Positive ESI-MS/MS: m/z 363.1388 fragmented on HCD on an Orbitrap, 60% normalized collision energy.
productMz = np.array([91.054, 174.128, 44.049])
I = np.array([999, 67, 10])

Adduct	[M+H]+
Formula	C20H24Cl2N2
Rdbe	9
Smiles	C(c1ccccc1)N1CCC(NCCc2ccc(Cl)cc2Cl)CC1
Name	NAE-IN-M22
